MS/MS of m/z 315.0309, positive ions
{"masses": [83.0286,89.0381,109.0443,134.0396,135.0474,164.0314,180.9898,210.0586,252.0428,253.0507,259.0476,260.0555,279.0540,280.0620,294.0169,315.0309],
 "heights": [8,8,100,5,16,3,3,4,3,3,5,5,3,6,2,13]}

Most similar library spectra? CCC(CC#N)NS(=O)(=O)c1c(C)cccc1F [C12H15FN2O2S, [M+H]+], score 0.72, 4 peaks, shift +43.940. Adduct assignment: [M+H]+. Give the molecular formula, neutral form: C14H7ClF4N2. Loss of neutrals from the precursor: Cl (a chlorine radical) to 280.0620, ClH (hydrogen chloride) to 279.0540. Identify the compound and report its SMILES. Fc1ccc(-c2cn3cc(C(F)(F)F)cc(Cl)c3n2)cc1. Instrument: Orbitrap ID-X. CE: 75% (normalized).
